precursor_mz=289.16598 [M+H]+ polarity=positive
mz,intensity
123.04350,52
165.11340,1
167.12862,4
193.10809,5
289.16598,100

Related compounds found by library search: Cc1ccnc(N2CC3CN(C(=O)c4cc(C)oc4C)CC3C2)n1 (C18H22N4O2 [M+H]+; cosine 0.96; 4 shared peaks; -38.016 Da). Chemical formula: C15H20N4O2. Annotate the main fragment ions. 193.10809 C9H13N4O+, 167.12862 C8H15N4+, 123.04350 C7H7O2+. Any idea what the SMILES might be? Cc1cc(C(=O)N2CCN(c3nccn3C)CC2)c(C)o1. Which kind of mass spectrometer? Orbitrap ID-X. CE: 20% (normalized).
